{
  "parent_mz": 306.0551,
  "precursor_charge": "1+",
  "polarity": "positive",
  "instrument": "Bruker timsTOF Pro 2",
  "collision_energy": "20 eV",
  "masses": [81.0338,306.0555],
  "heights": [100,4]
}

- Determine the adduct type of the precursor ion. [M+H]+
- Give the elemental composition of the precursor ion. C13H12N3O4S+
- The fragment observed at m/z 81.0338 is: C5H5O+
- From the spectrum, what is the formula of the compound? C13H11N3O4S
- Count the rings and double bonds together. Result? 10
- Tentative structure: O=C(O)CSc1nnc(-c2ccco2)n1Cc1ccco1
